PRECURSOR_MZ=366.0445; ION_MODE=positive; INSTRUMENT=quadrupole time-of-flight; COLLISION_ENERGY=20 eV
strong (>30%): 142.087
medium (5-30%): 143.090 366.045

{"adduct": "[M+H]+", "neutral_mass": "365.0375", "formula": "C15H16BrN3O3", "precursor_ion": "C15H17BrN3O3+", "fragments": "142.087 C7H12NO2+", "smiles": "O=C(O)C1CCCN(Cc2nc(-c3cccc(Br)c3)no2)C1", "name": "1-{[3-(3-bromophenyl)-1,2,4-oxadiazol-5-yl]methyl}piperidine-3-carboxylic acid"}
